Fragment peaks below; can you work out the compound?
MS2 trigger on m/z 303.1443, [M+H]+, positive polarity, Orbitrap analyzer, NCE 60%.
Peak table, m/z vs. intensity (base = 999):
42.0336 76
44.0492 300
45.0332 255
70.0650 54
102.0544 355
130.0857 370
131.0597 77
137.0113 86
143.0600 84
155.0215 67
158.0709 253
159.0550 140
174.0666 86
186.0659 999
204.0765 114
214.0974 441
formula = C15H18N4O3
smiles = COCC(=O)NCCCn1nc(-c2cccnc2)ccc1=O
